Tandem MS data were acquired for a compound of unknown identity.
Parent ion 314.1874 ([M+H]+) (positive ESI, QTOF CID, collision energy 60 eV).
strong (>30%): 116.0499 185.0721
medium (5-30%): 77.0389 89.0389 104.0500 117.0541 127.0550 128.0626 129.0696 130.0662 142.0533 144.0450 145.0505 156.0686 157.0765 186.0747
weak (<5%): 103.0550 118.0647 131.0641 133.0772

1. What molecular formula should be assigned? C18H23N3O2
2. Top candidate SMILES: Cc1nn(-c2ccccc2)cc1C(=O)NCC1CCC(C)(C)O1
